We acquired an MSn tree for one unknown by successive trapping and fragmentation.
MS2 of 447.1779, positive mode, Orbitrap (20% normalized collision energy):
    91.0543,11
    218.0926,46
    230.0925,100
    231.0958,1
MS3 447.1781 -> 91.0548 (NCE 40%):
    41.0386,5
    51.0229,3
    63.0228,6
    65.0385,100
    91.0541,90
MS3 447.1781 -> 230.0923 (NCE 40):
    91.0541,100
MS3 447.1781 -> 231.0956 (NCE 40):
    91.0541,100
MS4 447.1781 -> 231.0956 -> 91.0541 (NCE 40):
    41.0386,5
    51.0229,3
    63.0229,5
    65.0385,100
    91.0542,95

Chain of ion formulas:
C23H23N6O4+ -(C16H16N6O4)-> C7H7+
C23H23N6O4+ -(C11H11N3O2)-> C12H12N3O2+
ADDUCT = [M+H]+
FORMULA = C23H22N6O4
SMILES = c1ccc(Cn2c(N)c(Cc3c(N)n(Cc4ccccc4)c(=O)[nH]c3=O)c(=O)[nH]c2=O)cc1
